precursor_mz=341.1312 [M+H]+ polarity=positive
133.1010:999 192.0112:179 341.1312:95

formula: C19H20N2O2S
groups: amide, thioether, benzene ring
smiles: CC(C)c1ccc(CNC(=O)CSc2nc3ccccc3o2)cc1
instrument: Orbitrap ID-X
collision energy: 20% (normalized)
